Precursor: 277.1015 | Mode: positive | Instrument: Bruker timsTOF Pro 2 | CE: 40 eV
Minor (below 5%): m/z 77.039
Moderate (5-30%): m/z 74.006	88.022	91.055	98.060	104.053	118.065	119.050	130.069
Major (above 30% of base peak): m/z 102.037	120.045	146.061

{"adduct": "[M+H]+", "precursor_ion": "C14H17N2O2S+", "formula": "C14H16N2O2S", "rdbe": "8", "smiles": "CC(Oc1ccccc1C#N)C(=O)N1CCSCC1"}
